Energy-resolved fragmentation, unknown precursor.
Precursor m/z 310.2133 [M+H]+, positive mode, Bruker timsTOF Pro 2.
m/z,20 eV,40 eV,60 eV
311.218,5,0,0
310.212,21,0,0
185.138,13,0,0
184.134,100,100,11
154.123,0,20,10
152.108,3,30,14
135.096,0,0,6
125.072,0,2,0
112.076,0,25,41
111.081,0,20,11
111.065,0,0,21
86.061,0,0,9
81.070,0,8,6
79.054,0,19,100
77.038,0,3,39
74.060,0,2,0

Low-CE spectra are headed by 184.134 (C10H18NO2+); high-CE spectra are headed by 79.054 (C6H7+).
Fragment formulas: 184.134 C10H18NO2+, 154.123 C9H16NO+, 152.108 C9H14NO+, 112.076 C6H10NO+, 111.081 C7H11O+, 79.054 C6H7+, 77.038 C6H5+
Provide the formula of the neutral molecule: C16H27N3O3
In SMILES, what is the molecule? COC1CCC2OCCN(Cc3nc(CC(C)C)no3)C2C1
